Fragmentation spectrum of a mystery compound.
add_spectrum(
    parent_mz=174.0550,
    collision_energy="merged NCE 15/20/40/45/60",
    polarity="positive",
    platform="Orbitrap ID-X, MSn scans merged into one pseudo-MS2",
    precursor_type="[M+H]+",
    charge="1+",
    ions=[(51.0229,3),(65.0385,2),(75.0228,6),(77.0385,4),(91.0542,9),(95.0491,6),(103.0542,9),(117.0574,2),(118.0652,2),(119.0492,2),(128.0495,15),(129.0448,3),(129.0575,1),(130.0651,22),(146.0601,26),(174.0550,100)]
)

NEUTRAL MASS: 173.0477
PRECURSOR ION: C10H8NO2+
FRAGMENTS: 146.0601 C9H8NO+; 130.0651 C9H8N+; 128.0495 C9H6N+; 77.0385 C6H5+
DIAGNOSTIC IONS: 77.0385 = phenyl
FORMULA: C10H7NO2
RDBE: 8
CLASS: Organoheterocyclic compounds / Quinolines and derivatives
NAME: Quinoline-3-carboxylic acid
SMILES: O=C(O)c1cnc2ccccc2c1
REPORTED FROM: Portulaca oleracea
